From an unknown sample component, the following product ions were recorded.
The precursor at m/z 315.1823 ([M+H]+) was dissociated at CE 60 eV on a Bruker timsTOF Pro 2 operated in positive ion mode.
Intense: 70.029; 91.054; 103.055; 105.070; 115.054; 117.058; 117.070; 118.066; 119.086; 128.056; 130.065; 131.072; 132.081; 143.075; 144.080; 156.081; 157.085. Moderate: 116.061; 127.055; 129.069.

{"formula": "C17H22N4O2", "smiles": "CCc1ccc(C2CN(C(=O)c3cnnn3CC)CCO2)cc1"}
